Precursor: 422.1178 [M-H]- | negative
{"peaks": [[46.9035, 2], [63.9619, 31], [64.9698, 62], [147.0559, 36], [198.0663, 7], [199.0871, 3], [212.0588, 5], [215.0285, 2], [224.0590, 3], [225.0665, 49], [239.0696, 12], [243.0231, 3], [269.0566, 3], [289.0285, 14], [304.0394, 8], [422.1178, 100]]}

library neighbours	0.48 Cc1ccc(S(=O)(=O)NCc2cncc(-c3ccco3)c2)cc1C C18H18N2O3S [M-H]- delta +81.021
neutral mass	423.1253
formula	C22H21N3O4S
smiles	Cc1ccc(CNS(=O)(=O)c2ccc3c(c2)C(=O)N(C)c2ncccc2O3)cc1C
instrument	Orbitrap ID-X
collision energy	NCE 20/45/60 merged
